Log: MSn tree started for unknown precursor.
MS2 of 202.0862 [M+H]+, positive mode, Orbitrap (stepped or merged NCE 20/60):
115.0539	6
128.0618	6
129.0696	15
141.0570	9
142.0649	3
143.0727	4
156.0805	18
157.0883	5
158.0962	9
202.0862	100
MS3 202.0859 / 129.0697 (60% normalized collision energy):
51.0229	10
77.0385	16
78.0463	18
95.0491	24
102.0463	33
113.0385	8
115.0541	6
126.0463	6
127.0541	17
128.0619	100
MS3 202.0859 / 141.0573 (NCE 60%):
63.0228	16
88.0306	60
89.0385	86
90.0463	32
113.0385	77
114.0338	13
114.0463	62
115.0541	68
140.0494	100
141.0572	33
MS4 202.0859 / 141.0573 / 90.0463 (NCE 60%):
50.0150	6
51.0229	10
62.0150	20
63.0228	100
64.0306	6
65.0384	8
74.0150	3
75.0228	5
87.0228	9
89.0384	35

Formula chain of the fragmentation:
C12H12NO2+, minus C2H5O2 gives C10H7N+, minus C3HN gives C7H6+
{"formula": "C12H11NO2", "smiles": "Cc1ccc2nc(C)c(C(=O)O)cc2c1"}
